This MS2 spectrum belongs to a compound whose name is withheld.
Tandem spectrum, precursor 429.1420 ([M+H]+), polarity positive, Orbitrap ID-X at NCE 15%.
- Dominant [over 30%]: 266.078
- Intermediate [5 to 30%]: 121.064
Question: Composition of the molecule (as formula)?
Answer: C21H24N4O2S2
Question: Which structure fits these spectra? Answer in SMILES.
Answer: COc1ccc(CNC(=O)N2CCN(Cc3nc(-c4cccs4)cs3)CC2)cc1
